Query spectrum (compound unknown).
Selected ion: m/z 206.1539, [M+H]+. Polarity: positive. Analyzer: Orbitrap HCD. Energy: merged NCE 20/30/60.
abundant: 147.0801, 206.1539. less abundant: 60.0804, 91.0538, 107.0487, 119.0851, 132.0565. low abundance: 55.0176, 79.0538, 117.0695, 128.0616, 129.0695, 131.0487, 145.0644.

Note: [M+H]+ assumed; M = 206.1539 - 1.0073 = 205.1466 Da.
The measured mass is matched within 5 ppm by C13H19NO alone (-0.2 ppm, RDBE 5).
The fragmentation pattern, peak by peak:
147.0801 C10H11O+, loss of C3H9N
132.0565 C9H8O+, loss of C4H12N
119.0851 C9H11+, loss of C4H9NO
117.0695 C9H9+, loss of C4H11NO
107.0487 C7H7O+, loss of C6H13N
91.0538 C7H7+, loss of C6H13NO; benzyl/tropylium
60.0804 C3H10N+, loss of C10H10O
Substructure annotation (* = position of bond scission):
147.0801 *C1CCc2c(O)cccc2C1
132.0565 *CCc1c(O)cccc1C*
60.0804 *NCCC
So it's CCCNC1CCc2c(O)cccc2C1, which fits C13H19NO.
